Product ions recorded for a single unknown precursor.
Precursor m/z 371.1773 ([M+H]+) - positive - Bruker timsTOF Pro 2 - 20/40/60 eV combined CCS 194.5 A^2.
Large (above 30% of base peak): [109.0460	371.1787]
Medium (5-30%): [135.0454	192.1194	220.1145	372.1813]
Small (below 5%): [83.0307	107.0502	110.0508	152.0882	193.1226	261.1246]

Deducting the [M+H]+ adduct from the precursor gives 371.1773 - 1.0073 = 370.1700 Da.
Taking C21H23FN2O3 from the 75 candidates at 10 ppm (+2.0 ppm error, RDBE 11).
Peak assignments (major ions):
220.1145 C13H15FNO+, loss of C8H9NO2
192.1194 C12H15FN+, loss of C9H9NO3
109.0460 C7H6F+, loss of C14H18N2O3; fluorobenzyl
Matched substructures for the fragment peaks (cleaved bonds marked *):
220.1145 *C(=O)C1CCCN(Cc2cccc(F)c2)C1
192.1194 *C1CCCN(Cc2cccc(F)c2)C1
109.0460 *Cc1cccc(F)c1
Confirmed: O=C(O)c1ccc(CNC(=O)C2CCCN(Cc3cccc(F)c3)C2)cc1 (C21H23FN2O3).
